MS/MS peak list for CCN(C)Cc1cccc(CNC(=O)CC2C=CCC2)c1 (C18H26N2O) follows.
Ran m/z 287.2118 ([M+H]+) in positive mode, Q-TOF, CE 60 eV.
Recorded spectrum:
Dominant (over 30%)	77.0392 79.0547 103.0548 105.0705
Intermediate (5 to 30%)	81.0705 91.0547 115.0552 120.0810 127.0549 128.0630 129.0704 141.0708 153.0706 154.0777 155.0864
Minor (up to 5%)	117.0701
Ion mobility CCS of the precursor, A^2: 168.4
